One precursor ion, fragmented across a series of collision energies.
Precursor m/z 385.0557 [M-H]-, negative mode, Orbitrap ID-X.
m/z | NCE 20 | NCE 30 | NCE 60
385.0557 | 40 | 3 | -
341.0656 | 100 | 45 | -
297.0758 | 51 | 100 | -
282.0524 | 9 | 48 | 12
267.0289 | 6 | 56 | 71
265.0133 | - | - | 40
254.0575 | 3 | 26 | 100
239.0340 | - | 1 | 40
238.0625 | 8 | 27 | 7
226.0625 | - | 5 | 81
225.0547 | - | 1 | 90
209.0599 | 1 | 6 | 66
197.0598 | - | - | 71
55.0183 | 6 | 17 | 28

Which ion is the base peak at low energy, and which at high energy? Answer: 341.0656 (C18H13O7-) and 254.0575 (C15H10O4-), respectively.
FORMULA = C19H14O9
SMILES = COc1cc(C)c2c(c1C=O)Oc1c(c(C)c(O)c3c1C(O)OC3=O)OC2=O
NAME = Stictic acid
REPORTED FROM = Lobaria pulmonaria, Stereocaulon alpinum, Ramalina siliquosa, among others
